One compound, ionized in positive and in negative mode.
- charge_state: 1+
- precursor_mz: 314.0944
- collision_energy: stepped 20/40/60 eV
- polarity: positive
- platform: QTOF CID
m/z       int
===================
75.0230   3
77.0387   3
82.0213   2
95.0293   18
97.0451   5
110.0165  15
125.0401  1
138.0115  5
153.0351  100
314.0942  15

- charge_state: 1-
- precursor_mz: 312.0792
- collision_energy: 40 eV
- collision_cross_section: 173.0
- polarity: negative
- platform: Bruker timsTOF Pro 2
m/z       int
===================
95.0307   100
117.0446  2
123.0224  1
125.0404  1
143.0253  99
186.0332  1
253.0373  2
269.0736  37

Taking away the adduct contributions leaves 313.0871 from 314.0944 as [M+H]+; 313.0865 from 312.0792 as [M-H]-.
FORMULA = C16H12FN3O3
FRAGMENTS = from the [M-H]- precursor, 143.0253 C8H3N2O-, 95.0307 C6H4F-
SMILES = COc1ccc(F)cc1C(=O)Nc1cccc(-c2nnco2)c1
